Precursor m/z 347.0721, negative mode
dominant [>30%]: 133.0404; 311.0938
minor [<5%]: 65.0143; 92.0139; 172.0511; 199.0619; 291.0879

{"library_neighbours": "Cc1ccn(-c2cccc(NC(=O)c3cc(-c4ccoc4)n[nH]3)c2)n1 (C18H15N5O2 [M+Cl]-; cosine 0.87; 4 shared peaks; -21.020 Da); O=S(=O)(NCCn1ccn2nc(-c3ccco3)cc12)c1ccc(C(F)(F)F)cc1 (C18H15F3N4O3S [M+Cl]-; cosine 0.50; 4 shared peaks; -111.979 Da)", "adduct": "[M+Cl]-", "formula": "C16H13FN4O2", "precursor_ion": "C16H13ClFN4O2-", "neutral_losses": "ClH (hydrogen chloride) to 311.0938", "smiles": "Oc1cccc(Nc2ncc(F)c(Nc3cccc(O)c3)n2)c1", "instrument": "Orbitrap ID-X", "collision_energy": "merged NCE 15/20/60"}
